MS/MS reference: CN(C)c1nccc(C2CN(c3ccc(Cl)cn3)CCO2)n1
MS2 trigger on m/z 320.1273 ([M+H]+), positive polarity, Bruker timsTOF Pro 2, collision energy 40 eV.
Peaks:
abundant: m/z 155.0375 / 166.0980
less abundant: m/z 111.9954 / 119.0607 / 124.0875
low abundance: m/z 128.0266 / 129.0226 / 138.1028 / 148.0879 / 153.0219 / 155.0012 / 183.0326 / 191.0374 / 233.0483
Ion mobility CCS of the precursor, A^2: 178.5
